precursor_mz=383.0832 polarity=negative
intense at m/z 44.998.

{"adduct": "[M+HCOO]-", "formula": "C16H19ClN2O2S", "precursor_ion": "C17H20ClN2O4S-", "smiles": "COC(C)(CNC(=O)NCc1cccs1)c1cccc(Cl)c1", "instrument": "Orbitrap ID-X", "collision_energy": "15% (normalized)"}
